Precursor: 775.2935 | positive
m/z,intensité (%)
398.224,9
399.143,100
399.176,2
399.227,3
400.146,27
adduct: [2M+Na]+
neutral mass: 376.1535
formula: C21H20N4O3
fragments: 399.143 C21H20N4NaO3+
instrument: Bruker timsTOF Pro 2
collision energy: 20/40/60 eV combined
ccs: 273.2
